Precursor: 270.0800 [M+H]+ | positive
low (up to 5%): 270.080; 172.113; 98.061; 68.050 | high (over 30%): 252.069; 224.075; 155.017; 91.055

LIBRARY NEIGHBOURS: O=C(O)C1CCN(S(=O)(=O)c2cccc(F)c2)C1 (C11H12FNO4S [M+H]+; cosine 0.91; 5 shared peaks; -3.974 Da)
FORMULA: C12H15NO4S
FRAGMENTS: 252.069 C12H14NO3S+, 224.075 C11H14NO2S+, 155.017 C7H7O2S+, 91.055 C7H7+
SMILES: Cc1cccc(S(=O)(=O)N2CCC(C(=O)O)C2)c1
INSTRUMENT: Bruker timsTOF Pro 2
COLLISION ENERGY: stepped 20/40/60 eV
CCS: 154.8
